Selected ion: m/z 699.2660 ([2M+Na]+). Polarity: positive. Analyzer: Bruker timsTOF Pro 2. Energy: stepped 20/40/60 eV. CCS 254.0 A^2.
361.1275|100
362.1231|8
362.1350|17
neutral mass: 338.1379
formula: C18H18N4O3
fragments: 361.1275 C18H18N4NaO3+
rdbe: 12
